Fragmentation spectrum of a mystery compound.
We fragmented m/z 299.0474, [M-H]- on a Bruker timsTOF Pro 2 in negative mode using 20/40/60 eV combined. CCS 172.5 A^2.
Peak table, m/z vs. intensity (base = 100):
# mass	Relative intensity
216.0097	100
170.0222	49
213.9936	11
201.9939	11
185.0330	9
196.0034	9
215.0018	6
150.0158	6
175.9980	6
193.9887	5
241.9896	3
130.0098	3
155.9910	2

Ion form [M-H]-; neutral M computed as 299.0474 + 1.0073 = 300.0547.
Of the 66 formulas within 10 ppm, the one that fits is C13H11F3N2OS (+0.9 ppm, RDBE 8).
Main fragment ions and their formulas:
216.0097 C9H5F3NS-, loss of C4H5NO
215.0018 C9H4F3NS-, loss of C4H6NO
213.9936 C9H3F3NS-, loss of C4H7NO
201.9939 C8H3F3NS-, loss of C5H7NO
196.0034 C9H4F2NS-, loss of C4H6FNO
193.9887 C9H2F2NS-, loss of C4H8FNO
175.9980 C9H3FNS-, loss of C4H7F2NO
170.0222 C8H3F3N-, loss of C5H7NOS
150.0158 C8H2F2N-, loss of C5H8FNOS
The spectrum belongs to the C13H11F3N2OS compound C=CCNC(=O)CSc1ccc(C#N)c(C(F)(F)F)c1.
